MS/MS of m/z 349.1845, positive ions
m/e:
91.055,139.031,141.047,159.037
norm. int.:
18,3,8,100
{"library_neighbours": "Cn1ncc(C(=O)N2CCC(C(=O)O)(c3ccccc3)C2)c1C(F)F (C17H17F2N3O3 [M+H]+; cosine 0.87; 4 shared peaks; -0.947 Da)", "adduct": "[M+H]+", "formula": "C18H22F2N4O", "precursor_ion": "C18H23F2N4O+", "fragments": "159.037 C6H5F2N2O+, 141.047 C6H6FN2O+", "smiles": "CC1CN(Cc2ccccc2)CCN1C(=O)c1cnn(C)c1C(F)F", "instrument": "Bruker timsTOF Pro 2", "collision_energy": "40 eV", "ccs": "182.6"}
